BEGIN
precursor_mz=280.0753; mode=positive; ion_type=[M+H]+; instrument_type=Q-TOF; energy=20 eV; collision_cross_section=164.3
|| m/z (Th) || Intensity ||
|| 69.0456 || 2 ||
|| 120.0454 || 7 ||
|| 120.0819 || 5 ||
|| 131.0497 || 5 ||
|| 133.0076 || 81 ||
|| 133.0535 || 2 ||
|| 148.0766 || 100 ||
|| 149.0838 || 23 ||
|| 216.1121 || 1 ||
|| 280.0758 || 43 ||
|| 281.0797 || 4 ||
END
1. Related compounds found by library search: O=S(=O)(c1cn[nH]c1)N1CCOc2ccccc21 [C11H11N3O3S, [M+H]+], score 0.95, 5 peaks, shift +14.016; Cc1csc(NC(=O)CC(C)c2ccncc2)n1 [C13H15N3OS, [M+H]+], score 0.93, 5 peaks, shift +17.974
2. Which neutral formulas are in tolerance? C12H13N3O3S (+0.9 ppm), C9H11F6NO2 (-4.9 ppm), C10H18NO4PS (-5.0 ppm); 40 CHNOPSFCl formulas within 10 ppm
3. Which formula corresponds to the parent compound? C12H13N3O3S
4. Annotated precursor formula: C12H14N3O3S+
5. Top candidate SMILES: CC1CN(S(=O)(=O)c2cn[nH]c2)c2ccccc2O1
